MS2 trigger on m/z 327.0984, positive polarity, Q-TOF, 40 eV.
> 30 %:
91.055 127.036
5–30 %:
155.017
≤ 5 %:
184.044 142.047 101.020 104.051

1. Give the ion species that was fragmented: [M+H]+
2. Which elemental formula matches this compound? C15H16F2N2O2S
3. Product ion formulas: 184.044 C8H10NO2S+, 155.017 C7H7O2S+, 127.036 C7H5F2+
4. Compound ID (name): 3-({[(2,5-difluorophenyl)methyl]amino}methyl)-N-methylbenzene-1-sulfonamide
5. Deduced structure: CNS(=O)(=O)c1cccc(CNCc2cc(F)ccc2F)c1
